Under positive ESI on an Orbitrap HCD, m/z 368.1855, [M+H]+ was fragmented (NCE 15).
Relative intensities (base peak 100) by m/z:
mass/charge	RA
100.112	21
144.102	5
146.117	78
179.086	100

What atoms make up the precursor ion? C22H26NO4+. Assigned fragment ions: 179.086 C14H11+; 146.117 C7H16NO2+; 144.102 C7H14NO2+; 100.112 C6H14N+. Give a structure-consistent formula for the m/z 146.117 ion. C7H16NO2+. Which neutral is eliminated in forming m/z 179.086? C8H15NO4. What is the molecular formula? C22H25NO4. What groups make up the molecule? carboxylic acid; carbamate; benzene ring. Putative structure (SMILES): CC(CC)C(C(=O)O)N(C)C(=O)OCC1c2ccccc2-c2ccccc21. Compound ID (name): Fmoc-N-Me-Ile-OH.
